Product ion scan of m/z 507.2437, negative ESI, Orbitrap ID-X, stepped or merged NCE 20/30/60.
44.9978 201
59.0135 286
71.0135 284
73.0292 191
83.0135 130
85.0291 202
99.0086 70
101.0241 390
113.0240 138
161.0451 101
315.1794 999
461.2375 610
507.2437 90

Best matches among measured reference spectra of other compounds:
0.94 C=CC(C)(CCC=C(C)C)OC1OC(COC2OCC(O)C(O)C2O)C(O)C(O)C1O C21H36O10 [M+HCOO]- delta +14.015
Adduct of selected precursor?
[M+HCOO]-
Neutral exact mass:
462.2465
Formulas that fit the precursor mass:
C17H32F2N10OS (+1.2 ppm), C19H38N6O3S2 (+1.8 ppm), C22H38O10 (-2.2 ppm), C24H32F6N2 (-3.2 ppm); 73 CHNOPSFCl formulas within 5 ppm
Neutral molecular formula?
C22H38O10
What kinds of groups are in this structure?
alcohol, glycoside
Molecular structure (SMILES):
CC1OC(OCC2OC(OCC3CCC4CC3C4(C)C)C(O)C(O)C2O)C(O)C(O)C1O
